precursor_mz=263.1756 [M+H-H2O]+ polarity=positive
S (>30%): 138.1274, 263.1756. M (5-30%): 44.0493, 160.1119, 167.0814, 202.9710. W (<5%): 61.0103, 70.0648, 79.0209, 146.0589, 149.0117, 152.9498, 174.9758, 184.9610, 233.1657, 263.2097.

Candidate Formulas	C15H24N2O3 (+0.7 ppm), C8H24N8OS (-1.7 ppm), C12H25FN2O4 (-3.4 ppm), C10H25ClN6O (+3.8 ppm); 6 CHNOPSFCl formulas within 5 ppm
Formula	C15H24N2O3
Groups	alcohol, tertiary amine, piperidine
Smiles	CC(C)(O)C1CCN(Cc2noc3c2COCC3)CC1
Instrument	Orbitrap ID-X
Collision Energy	30% (normalized)
